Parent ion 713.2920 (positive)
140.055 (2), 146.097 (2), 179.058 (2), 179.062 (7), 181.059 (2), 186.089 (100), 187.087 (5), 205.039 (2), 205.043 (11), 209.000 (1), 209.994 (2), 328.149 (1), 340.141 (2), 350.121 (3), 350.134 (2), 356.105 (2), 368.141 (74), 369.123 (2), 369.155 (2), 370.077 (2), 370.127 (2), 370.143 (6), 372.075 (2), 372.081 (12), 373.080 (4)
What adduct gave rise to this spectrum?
[2M+Na]+
Formula:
C18H23N3O2S
Q: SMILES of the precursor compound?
CCc1cnc(C(C)NC(=O)N2CCc3ccccc3C2CO)s1
Which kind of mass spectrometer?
Bruker timsTOF Pro 2
Energy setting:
60 eV
Collision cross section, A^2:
265.1
